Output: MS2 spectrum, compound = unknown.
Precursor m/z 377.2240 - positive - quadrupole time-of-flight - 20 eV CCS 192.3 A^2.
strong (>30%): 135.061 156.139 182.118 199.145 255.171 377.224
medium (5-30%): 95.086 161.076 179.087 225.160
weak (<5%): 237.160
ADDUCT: [M+H]+
NEUTRAL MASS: 376.2162
PRECURSOR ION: C21H30FN2O3+
FRAGMENTS: 255.171 C13H23N2O3+, 199.145 C10H19N2O2+, 182.118 C10H16NO2+, 179.087 C11H12FO+, 161.076 C11H10F+, 156.139 C9H18NO+, 135.061 C9H8F+, 95.086 C7H11+
FORMULA: C21H29FN2O3
RDBE: 8
GROUPS: urea, benzene ring, aryl fluoride
SMILES: O=C(NC1CCOC(c2ccc(F)cc2)C1)N1CCOCC2(CCCC2)C1
